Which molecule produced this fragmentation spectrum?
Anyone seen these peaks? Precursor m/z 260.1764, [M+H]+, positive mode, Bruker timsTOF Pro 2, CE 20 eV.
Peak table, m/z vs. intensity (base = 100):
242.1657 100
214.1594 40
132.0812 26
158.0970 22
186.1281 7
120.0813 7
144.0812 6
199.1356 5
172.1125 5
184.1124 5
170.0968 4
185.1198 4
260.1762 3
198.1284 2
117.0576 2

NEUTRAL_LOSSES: H2O (water) to 242.1657. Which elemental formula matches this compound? C15H21N3O. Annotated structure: CCC(C)(O)Cc1cn(-c2c(C)cccc2C)nn1. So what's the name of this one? 1-[1-(2,6-dimethylphenyl)-1H-1,2,3-triazol-4-yl]-2-methylbutan-2-ol.
